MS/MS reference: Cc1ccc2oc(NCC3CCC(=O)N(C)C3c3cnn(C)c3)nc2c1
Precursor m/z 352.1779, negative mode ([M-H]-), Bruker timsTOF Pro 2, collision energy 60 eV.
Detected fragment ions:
intense (above 30% of base peak): 145.0408; 146.0488
moderate (5-30%): 117.0463
faint (below 5%): 132.0459
